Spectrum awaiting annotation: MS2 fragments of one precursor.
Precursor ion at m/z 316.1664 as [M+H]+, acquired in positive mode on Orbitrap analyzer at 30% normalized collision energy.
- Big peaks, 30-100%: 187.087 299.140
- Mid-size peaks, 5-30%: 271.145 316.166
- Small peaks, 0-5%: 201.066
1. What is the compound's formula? C17H21N3O3
2. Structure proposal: COc1ccc2ccc(NCC3(C(N)=O)CCOCC3)nc2c1
